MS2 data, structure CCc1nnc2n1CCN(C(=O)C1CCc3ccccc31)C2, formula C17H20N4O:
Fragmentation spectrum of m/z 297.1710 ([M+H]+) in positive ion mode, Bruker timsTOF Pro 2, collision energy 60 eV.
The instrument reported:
MZ = np.array([91.055, 98.072, 110.072, 115.055, 117.071, 124.088, 125.095, 151.099])
intensity = np.array([350, 23, 62, 823, 999, 129, 25, 36])
ann = ["C7H7+", "C4H8N3+", "C5H8N3+", "C9H7+", "C9H9+", "C6H10N3+", "", "C7H11N4+"]
CCS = 166.9
